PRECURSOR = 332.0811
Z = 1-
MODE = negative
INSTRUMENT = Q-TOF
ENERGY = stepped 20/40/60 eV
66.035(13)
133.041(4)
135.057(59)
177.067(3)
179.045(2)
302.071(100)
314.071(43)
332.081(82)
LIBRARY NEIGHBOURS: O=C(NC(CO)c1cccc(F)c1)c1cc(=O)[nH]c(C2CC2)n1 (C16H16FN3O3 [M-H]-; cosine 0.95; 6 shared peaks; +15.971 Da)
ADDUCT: [M-H]-
CANDIDATE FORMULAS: C16H16ClN3O3 (+1.1 ppm), C10H19F3N3O2PS (-1.2 ppm), C12H17FN3O5P (-1.8 ppm), C9H18F3N5OS2 (-6.3 ppm); 74 CHNOPSFCl formulas within 10 ppm
FORMULA: C16H16ClN3O3
FRAGMENTS: 314.071 C16H13ClN3O2-; 302.071 C15H13ClN3O2-; 135.057 C7H7N2O-; 133.041 C7H5N2O-
NEUTRAL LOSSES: H2O (water) to 314.071, CH2O (formaldehyde) to 302.071
GROUPS: amide, alcohol, benzene ring, pyrimidine, aryl chloride
SMILES: OCC(NC(=O)c1cc(=O)[nH]c(C2CC2)n1)c1cccc(Cl)c1
